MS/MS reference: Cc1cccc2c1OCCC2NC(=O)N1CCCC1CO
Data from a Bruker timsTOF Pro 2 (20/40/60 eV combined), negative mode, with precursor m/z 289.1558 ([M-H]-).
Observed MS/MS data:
m=289.152 i=13
m=261.124 i=28
m=134.062 i=11
m=132.046 i=33
m=107.050 i=100
